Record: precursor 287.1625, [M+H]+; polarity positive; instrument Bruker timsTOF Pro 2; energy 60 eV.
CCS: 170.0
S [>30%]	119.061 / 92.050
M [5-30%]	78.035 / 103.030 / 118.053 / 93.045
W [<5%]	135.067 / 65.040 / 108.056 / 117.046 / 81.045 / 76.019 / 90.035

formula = C14H18N6O
groups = methoxy, tertiary amine, nitrile, pyrrolidine
smiles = COC1CC(c2ncn[nH]2)N(Cc2cc(C#N)n(C)c2)C1
